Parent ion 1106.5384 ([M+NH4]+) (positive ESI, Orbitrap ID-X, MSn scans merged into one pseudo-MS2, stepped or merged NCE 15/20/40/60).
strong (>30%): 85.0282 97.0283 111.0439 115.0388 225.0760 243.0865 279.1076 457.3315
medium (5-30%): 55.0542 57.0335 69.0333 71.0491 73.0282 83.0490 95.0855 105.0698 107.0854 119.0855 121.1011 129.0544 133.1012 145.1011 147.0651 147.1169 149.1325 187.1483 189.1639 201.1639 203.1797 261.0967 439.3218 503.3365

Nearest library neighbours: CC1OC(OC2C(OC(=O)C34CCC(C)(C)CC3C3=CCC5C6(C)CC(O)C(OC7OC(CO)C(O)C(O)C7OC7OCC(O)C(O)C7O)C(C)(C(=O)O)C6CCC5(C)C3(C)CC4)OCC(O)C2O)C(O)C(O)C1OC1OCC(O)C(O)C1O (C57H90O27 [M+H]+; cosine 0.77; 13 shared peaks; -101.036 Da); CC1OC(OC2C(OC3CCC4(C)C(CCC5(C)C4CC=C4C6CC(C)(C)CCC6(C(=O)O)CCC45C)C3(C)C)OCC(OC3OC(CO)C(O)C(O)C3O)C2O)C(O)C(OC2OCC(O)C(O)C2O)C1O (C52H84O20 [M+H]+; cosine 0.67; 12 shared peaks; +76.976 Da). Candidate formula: C52H80O24. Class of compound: Prenol lipids / Terpene glycosides. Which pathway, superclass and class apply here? Terpenoids > Triterpenoids > Oleanane triterpenoids. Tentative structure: CC1OC(OC2C(OC(=O)C34CCC(C)(C)CC3C3=CCC5C6(C)CC(O)C(OC7OC(C(=O)O)C(O)C(O)C7O)C(C)(C(=O)O)C6CCC5(C)C3(C)CC4)OCC(O)C2O)C(O)C(O)C1OC1OCC(O)C(O)C1O. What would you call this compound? 3-GluA-28-Xyl(1-4)Rha(1-2)Ara Medicagenic acid (NMR). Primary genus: Medicago.
